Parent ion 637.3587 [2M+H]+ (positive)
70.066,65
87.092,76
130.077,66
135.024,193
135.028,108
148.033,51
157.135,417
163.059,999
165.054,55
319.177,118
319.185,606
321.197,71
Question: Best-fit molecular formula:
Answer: C18H26N2OS
Question: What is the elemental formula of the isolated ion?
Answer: C36H53N4O2S2+
Question: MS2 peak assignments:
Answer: 319.185 C18H27N2OS+, 163.059 C10H11S+, 157.135 C8H17N2O+
Question: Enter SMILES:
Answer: C1C(NC2CCCSc3ccccc32)CCN1C(=O)C(C)C
Question: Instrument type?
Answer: Bruker timsTOF Pro 2
Question: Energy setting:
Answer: stepped 20/40/60 eV
